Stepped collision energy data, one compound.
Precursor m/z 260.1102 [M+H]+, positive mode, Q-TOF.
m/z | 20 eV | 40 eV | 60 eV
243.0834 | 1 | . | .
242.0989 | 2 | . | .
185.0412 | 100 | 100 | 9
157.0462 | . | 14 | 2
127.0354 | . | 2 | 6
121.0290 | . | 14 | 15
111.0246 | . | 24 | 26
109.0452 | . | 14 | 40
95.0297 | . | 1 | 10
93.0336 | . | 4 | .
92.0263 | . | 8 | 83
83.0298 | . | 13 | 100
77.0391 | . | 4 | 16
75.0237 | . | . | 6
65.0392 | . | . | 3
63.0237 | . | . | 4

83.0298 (C2H5F2O+) becomes the base peak at high energy, while 185.0412 (C9H7F2O2+) holds that role at low energy.
Formula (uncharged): C12H15F2NO3
Annotated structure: CC(O)CNC(=O)c1ccc(OCC(F)F)cc1
